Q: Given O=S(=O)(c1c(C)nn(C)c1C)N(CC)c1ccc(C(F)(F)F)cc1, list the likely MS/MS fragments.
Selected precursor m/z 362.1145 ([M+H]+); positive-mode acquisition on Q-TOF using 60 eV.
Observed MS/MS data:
"188.0662","25"
"174.0527","335" (C8H7F3N+)
"125.0717","31"
"118.0651","33" (C8H8N+)
"110.0842","1000" (C6H10N2+)
"109.0766","432" (C6H9N2+)
"95.0606","140" (C5H7N2+)
"94.0658","313"
